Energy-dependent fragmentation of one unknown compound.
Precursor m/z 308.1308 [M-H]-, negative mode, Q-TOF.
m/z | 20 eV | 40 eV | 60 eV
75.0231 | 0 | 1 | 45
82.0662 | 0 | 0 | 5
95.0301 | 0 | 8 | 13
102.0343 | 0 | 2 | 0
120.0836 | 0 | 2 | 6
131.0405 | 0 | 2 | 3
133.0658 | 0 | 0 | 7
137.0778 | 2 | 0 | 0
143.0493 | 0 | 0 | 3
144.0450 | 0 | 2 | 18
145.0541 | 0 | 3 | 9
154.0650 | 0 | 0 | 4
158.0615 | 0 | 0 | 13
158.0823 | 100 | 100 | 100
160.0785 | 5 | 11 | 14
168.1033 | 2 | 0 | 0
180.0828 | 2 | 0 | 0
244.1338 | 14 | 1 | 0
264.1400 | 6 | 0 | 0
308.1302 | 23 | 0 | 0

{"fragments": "244.1338 C15H18NO2-; 158.0823 C7H12NO3-; 158.0615 C10H8NO-; 144.0450 C9H6NO-; 95.0301 C6H4F-; 75.0231 C6H3-", "formula": "C16H20FNO4", "smiles": "CC(C(=O)N(CC(=O)O)C1CCOCC1)c1ccccc1F"}
